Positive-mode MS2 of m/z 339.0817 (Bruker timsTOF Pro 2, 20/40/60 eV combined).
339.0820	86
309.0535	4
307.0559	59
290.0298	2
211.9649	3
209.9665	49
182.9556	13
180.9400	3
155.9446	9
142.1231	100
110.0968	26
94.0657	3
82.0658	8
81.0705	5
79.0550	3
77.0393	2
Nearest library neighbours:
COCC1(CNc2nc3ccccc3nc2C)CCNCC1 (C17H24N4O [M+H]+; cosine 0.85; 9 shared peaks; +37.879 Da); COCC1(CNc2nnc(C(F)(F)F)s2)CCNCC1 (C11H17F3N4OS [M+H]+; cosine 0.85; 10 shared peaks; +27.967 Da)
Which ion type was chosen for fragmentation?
[M+H]+
Suggest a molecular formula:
C14H19BrN4O
Resolved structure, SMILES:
COCC1(CNc2ncc(Br)cc2C#N)CCNCC1
